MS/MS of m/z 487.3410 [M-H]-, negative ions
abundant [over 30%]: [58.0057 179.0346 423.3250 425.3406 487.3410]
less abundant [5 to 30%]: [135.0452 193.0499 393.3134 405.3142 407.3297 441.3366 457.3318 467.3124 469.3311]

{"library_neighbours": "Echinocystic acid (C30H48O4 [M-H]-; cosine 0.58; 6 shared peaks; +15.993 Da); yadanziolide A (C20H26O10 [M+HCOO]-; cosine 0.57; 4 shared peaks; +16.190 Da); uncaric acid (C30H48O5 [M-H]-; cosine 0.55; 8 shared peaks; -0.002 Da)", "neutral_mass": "488.3502", "formula": "C30H48O5", "fragments": "469.3311 C30H45O4-, 457.3318 C29H45O4-, 441.3366 C29H45O3-, 425.3406 C29H45O2-, 423.3250 C29H43O2-, 393.3134 C28H41O-, 135.0452 C8H7O2-, 58.0057 C2H2O2-", "rdbe": "7", "instrument": "Orbitrap ID-X", "collision_energy": "NCE 45"}
